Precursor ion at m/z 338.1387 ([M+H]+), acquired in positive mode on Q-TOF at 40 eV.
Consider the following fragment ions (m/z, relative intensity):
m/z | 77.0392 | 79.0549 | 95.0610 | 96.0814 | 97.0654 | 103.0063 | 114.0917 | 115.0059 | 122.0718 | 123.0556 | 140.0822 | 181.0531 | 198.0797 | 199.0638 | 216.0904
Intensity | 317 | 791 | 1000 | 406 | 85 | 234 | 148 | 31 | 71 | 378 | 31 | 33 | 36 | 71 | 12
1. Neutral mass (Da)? 337.1306
2. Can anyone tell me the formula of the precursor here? C15H21ClN5O2+
3. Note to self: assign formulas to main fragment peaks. 123.0556 C6H7N2O+, 96.0814 C6H10N+, 95.0610 C5H7N2+, 79.0549 C6H7+, 77.0392 C6H5+
4. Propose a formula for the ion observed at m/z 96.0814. C6H10N+
5. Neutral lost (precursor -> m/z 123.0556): C9H14ClN3O
6. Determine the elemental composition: C15H20ClN5O2
7. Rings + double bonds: 8
8. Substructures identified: amide, alcohol, pyrazole, aryl chloride
9. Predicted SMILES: Cc1cc(CC(=O)NC2CC(Cn3cc(Cl)cn3)CC2O)n[nH]1
